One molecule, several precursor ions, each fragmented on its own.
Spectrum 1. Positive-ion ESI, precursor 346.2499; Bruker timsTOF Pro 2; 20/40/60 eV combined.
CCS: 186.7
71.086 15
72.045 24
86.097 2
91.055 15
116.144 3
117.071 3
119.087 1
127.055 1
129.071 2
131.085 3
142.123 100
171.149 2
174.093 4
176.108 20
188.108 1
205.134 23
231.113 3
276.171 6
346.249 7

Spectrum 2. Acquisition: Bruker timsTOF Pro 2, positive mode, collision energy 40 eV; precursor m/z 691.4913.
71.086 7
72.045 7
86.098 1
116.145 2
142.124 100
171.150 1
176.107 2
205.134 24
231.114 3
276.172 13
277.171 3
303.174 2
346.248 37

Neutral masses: 345.2426 from 346.2499 as [M+H]+, 345.2420 from 691.4913 as [2M+H]+.
Question: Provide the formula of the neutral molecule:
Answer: C20H31N3O2
Question: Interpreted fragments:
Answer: from the [M+H]+ precursor, 205.134 C12H17N2O+; 176.108 C11H14NO+; 142.123 C8H16NO+; 72.045 C3H6NO+; 71.086 C5H11+
Question: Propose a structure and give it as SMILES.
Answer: CCC(CC)N(CC)C(=O)NCC1CC(=O)N(C)C1c1ccccc1
